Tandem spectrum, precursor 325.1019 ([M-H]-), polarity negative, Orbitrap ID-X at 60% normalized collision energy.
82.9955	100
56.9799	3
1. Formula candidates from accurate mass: C18H18N2O2S (+0.9 ppm), C11H18N8S2 (-1.3 ppm), C7H18ClF3N6O3 (+3.3 ppm); 33 CHNOPSFCl formulas within 5 ppm
2. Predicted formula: C18H18N2O2S
3. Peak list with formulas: 82.9955 C4H3S-
4. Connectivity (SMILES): O=C(Nc1ccc2c(c1)CN(C(=O)C1CC1)CC2)c1cccs1
